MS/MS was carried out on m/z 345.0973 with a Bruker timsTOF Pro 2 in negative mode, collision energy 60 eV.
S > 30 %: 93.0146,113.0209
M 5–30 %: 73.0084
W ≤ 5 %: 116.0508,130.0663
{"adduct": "[M-H]-", "neutral_mass": "346.1041", "formula": "C17H13F3N4O", "fragments": "113.0209 C6H3F2-, 93.0146 C6H2F-, 73.0084 C6H-", "rdbe": "12", "smiles": "Cc1c(NC(=O)c2cc(F)cc(F)c2)nnn1Cc1ccccc1F"}
